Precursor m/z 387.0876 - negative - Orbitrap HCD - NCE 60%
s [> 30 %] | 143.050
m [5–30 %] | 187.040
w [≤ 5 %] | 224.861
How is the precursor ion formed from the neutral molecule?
[M-H]-
What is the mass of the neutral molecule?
388.0947
Write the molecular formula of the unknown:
C23H16O6
Major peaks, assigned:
187.040 C11H7O3-, 143.050 C10H7O-
What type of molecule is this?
Naphthalenecarboxylic acids and derivatives
What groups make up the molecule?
carboxylic acid; phenol; benzene ring
2D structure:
c1cccc2cc(C(=O)O)c(O)c(Cc3c(O)c(C(=O)O)cc4ccccc34)c12
What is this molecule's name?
Pamoic acid
